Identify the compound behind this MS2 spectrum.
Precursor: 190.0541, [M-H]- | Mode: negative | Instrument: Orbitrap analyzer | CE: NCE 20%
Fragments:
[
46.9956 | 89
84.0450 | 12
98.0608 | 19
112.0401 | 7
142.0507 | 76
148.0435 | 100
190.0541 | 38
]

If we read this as [M-H]-, the neutral should be 190.0541 + 1.0073 = 191.0614 Da.
Mass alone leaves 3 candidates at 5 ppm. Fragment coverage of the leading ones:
C7H13NO3S -1.2 ppm, 100%
C5H7F2N5O -2.6 ppm, 37%
C8H6FN5 +3.4 ppm, 0%
m/z 46.9956 unexplained by C5H7F2N5O; explained by C7H13NO3S as CH3S-.
We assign C7H13NO3S, which fits the MS/MS peaks best (-1.2 ppm; RDBE = 2).
Assigned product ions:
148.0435 C5H10NO2S-, loss of ketene (C2H2O)
142.0507 C6H8NO3-, loss of methanethiol (CH4S)
98.0608 C5H8NO-, loss of C2H4O2S
84.0450 C4H6NO-, loss of C3H6O2S
46.9956 CH3S-, loss of C6H9NO3
Observed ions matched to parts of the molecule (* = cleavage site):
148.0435 *NC(CCSC)C(=O)O
142.0507 *CCC(NC(C)=O)C(=O)O
98.0608 *CCC(*)NC(C)=O
84.0450 *CC(*)NC(C)=O
Q: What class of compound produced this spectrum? Carboxylic acids and derivatives / Amino acids, peptides, and analogues
On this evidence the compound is N-Acetyl-L-methionine (C7H13NO3S), SMILES CSCCC(NC(C)=O)C(=O)O.
